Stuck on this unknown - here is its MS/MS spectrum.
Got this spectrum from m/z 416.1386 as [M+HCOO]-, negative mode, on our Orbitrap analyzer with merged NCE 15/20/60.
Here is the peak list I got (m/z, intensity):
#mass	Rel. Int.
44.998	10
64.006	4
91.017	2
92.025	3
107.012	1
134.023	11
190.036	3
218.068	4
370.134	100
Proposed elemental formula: C18H21N5O2S
Proposed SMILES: CCOc1nccn2c(CNC(=O)C3(c4cccs4)CCCC3)nnc12
